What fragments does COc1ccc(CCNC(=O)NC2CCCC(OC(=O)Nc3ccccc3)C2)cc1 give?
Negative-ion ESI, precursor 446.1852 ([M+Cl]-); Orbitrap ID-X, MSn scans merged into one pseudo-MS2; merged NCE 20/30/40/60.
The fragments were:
strong (>30%): 41.9983 [CNO-] 114.0925 [C6H12NO-] 157.0980 [C7H13N2O2-] 291.1704 [C16H23N2O3-]
medium (5-30%): 44.9980 [CHO2-] 57.0345 [C3H5O-] 112.0768 [C6H10NO-]
